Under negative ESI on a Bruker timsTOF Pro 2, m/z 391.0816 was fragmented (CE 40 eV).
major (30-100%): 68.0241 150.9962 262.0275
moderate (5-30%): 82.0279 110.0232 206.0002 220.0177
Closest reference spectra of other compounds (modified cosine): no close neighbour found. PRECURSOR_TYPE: [M+HCOO]-. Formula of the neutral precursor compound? C16H15ClN4O3. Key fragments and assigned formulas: 262.0275 C13H9ClNO3-, 150.9962 C8H4ClO-, 68.0241 C2H2N3-. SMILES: O=C(c1cc2cc(Cl)ccc2o1)N1CCC(O)(Cn2ccnn2)C1. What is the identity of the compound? 1-(5-chloro-1-benzofuran-2-carbonyl)-3-[(1H-1,2,3-triazol-1-yl)methyl]pyrrolidin-3-ol.
